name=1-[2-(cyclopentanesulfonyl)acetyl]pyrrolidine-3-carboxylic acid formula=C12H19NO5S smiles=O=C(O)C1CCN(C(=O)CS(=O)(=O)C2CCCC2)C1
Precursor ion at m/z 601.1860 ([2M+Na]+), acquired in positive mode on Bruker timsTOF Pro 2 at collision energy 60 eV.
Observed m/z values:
|mz|Relative (%)|
|:-:|:-:|
|138.054|3|
|180.064|20|
|312.089|100|
CCS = 223.5
